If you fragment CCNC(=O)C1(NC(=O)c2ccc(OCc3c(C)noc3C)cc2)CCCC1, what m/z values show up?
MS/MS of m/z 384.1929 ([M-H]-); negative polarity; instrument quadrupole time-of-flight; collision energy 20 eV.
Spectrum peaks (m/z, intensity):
384.193 | 100 (C21H26N3O4-); 275.141 | 54 (C15H19N2O3-); 202.087 | 34 (C12H12NO2-); 274.133 | 15; 120.022 | 5
